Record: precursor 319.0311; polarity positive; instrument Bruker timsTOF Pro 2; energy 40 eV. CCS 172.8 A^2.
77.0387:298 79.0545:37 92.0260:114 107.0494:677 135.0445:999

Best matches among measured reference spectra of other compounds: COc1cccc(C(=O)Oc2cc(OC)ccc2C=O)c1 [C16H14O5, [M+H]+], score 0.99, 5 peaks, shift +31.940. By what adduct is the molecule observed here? [M+H]+. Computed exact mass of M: 318.0230. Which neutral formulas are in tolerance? C12H12ClFN2O3S (-0.9 ppm), C15H11ClN2O2S (+2.7 ppm), C7H15ClN4O4S2 (+4.7 ppm), C10H11FN4O3S2 (-5.8 ppm); 94 CHNOPSFCl formulas within 10 ppm. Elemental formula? C15H11ClN2O2S. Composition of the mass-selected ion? C15H12ClN2O2S+. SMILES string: COc1cccc(C(=O)Nc2nc3ccc(Cl)cc3s2)c1.
